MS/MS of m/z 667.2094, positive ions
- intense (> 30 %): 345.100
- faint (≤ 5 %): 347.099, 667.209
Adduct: [2M+Na]+
Neutral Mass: 322.1100
Formula: C14H18N4O3S
Instrument: Bruker timsTOF Pro 2
Collision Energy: 20 eV
Ccs: 255.9
